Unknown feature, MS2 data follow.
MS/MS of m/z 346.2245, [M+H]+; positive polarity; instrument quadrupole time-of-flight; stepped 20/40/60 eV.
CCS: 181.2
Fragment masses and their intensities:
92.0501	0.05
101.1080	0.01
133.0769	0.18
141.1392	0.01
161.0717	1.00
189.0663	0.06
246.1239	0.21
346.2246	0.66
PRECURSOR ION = C18H28N5O2+
FRAGMENTS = 246.1239 C13H16N3O2+; 189.0663 C10H9N2O2+; 161.0717 C9H9N2O+; 133.0769 C8H9N2+; 92.0501 C6H6N+
FORMULA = C18H27N5O2
RDBE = 8
GROUPS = amide, tertiary amine, benzene ring, piperazine, imidazole
SMILES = CN1CCN(CCCNC(=O)Cn2c(=O)n(C)c3ccccc32)CC1
NAME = 2-(3-methyl-2-oxo-2,3-dihydro-1H-1,3-benzodiazol-1-yl)-N-[3-(4-methylpiperazin-1-yl)propyl]acetamide
